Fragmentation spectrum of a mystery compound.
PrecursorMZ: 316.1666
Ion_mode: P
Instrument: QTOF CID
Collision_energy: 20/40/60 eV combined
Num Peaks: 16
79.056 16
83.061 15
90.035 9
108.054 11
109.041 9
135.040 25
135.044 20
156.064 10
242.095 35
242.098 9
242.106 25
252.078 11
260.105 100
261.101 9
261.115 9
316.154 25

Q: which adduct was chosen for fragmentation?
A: [M+H]+
Q: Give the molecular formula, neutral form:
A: C17H21N3O3
Q: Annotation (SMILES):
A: Cn1nccc1C(=O)NCc1cccc(C(=O)OC(C)(C)C)c1
